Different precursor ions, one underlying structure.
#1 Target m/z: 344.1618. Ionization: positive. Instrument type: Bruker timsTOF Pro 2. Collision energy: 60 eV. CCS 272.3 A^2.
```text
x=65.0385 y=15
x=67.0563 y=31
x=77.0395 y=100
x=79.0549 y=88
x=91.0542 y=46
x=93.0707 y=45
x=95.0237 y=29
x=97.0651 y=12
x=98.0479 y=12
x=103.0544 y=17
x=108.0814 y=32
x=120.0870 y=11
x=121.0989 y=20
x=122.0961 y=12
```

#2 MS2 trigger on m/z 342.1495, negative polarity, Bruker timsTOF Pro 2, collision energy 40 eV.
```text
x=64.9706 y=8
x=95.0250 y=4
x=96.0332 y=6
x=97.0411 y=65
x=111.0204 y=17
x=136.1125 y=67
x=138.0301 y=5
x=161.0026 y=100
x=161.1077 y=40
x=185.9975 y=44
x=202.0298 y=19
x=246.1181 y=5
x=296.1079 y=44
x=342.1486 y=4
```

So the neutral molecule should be 343.1545 from 344.1618 as [M+H]+, 343.1568 from 342.1495 as [M-H]-.
FORMULA: C15H25N3O4S
FRAGMENTS: from the [M-H]- precursor, 296.1079 C13H18N3O3S-, 185.9975 C5H4N3O3S-, 161.0026 C4H5N2O3S-, 136.1125 C9H14N-, 97.0411 C4H5N2O-
SMILES: CCOC1CC(NS(=O)(=O)c2c(N)noc2C)C12CCCCC2
